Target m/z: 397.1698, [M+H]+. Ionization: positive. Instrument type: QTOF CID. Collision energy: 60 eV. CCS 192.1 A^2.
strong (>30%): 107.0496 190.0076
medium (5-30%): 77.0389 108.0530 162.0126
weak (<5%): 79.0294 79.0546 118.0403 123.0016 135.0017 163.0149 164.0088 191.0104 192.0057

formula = C21H24N4O2S
name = N-{4-[4-(propan-2-yloxy)phenyl]butan-2-yl}-2-(pyrimidin-2-yl)-1,3-thiazole-4-carboxamide
smiles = CC(CCc1ccc(OC(C)C)cc1)NC(=O)c1csc(-c2ncccn2)n1
